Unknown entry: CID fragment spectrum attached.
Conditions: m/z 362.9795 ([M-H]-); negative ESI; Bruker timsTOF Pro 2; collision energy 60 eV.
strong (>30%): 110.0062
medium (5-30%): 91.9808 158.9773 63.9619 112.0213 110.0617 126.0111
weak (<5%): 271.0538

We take [M-H]-, so the intact neutral weighs 362.9795 + 1.0073 = 363.9868 Da.
Mass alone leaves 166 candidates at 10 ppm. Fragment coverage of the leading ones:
C11H10ClFN4O3S2 +0.2 ppm, 99%
C10H10FN4O4PS2 +0.7 ppm, 99%
C12H14ClN2O3PS2 -1.2 ppm, 99%
C10H12Cl2F2N2O4S +1.3 ppm, 99%
C13H14Cl2N2O2S2 -1.6 ppm, 99%
Tie-break: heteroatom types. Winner C13H14Cl2N2O2S2 (-1.6 ppm, RDBE 7); runner-up C11H10ClFN4O3S2 needs more element kinds.
Fragments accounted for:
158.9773 C7H5Cl2-, loss of C6H8N2O2S2
112.0213 C5H6NS-, loss of C8H7Cl2NO2S
110.0062 C5H4NS-, loss of C8H9Cl2NO2S
91.9808 CH2NO2S-, loss of C12H11Cl2NS
63.9619 O2S-, loss of C13H13Cl2N2S
Result: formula C13H14Cl2N2O2S2, SMILES Cc1cnc(CCNS(=O)(=O)Cc2ccc(Cl)cc2Cl)s1
